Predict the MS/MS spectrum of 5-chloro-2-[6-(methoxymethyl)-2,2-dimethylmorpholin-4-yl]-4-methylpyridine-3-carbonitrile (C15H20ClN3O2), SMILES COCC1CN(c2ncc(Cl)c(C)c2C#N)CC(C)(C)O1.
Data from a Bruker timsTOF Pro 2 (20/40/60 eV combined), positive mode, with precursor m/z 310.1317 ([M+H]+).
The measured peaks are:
strong (>30%): 310.133 180.033 238.075 206.049
medium (5-30%): 151.006 234.080 292.122 278.107 153.022 218.050
